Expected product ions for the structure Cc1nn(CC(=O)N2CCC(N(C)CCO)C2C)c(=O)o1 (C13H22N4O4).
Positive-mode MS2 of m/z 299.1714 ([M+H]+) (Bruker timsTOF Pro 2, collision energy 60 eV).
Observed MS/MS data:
81.0577, 5% / 82.0655, 18% / 83.0731, 4% / 84.0812, 100% / 96.0813, 35% / 98.0964, 9% / 124.1126, 5% / 142.1221, 4%.
Ion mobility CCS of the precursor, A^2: 166.7
